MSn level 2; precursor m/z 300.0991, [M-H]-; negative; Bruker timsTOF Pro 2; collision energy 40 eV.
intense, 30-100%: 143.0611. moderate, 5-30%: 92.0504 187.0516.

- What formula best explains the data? C15H15N3O4
- Precursor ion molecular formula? C15H14N3O4-
- Annotated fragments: 143.0611 C9H7N2-
- Proposed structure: O=C(O)C1COCCN1C(=O)c1ccn(-c2ccccc2)n1
